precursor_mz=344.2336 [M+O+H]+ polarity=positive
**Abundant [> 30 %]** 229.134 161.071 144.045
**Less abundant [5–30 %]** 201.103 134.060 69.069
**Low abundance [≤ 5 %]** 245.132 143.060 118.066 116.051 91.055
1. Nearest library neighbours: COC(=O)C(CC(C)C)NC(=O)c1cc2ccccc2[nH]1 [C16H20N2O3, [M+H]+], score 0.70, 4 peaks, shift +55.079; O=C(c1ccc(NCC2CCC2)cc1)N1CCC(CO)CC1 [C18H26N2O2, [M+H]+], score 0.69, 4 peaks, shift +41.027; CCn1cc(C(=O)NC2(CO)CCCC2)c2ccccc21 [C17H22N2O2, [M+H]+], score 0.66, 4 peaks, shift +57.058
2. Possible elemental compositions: C12H31ClFN7 (+0.2 ppm), C20H29N3O (+1.1 ppm), C17H30FN3O2 (-2.4 ppm); 12 CHNOPSFCl formulas within 10 ppm
3. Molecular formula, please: C20H29N3O
4. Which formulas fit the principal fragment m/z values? 229.134 C14H17N2O+, 201.103 C12H13N2O+, 161.071 C9H9N2O+, 144.045 C9H6NO+, 134.060 C8H8NO+, 116.051 C8H6N+, 91.055 C7H7+, 69.069 C5H9+
5. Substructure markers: 91.055 = benzyl/tropylium
6. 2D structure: CC(C)(CCN1CCCCCC1)NC(=O)c1cccc(CC#N)c1
7. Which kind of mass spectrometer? Bruker timsTOF Pro 2
8. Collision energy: 40 eV
9. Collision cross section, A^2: 189.9
